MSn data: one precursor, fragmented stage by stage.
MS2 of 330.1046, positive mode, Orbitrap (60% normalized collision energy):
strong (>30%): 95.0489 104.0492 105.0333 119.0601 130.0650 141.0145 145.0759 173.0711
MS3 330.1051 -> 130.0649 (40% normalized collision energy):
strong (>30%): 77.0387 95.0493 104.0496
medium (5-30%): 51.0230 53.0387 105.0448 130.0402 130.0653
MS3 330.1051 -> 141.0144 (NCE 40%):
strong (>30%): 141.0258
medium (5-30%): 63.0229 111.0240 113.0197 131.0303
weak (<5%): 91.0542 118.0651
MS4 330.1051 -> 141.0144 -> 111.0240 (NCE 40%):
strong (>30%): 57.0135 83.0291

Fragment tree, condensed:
C17H14F2N3O2+ -(C10H11N3O)-> C7H3F2O+
- Adduct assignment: [M+H]+
- what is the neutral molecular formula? C17H13F2N3O2
- Any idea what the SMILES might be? O=C(NCCc1nnc(-c2ccccc2)o1)c1ccc(F)c(F)c1
